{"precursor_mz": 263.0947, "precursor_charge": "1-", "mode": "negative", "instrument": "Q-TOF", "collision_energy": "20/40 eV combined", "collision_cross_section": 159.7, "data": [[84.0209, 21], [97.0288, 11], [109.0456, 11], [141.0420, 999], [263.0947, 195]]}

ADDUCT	[M-H]-
FORMULA	C12H13FN4O2
SMILES	CN(CCc1ccccc1F)C(=O)c1nc(=O)[nH][nH]1
NAME	N-[2-(2-fluorophenyl)ethyl]-N-methyl-5-oxo-2,5-dihydro-1H-1,2,4-triazole-3-carboxamide
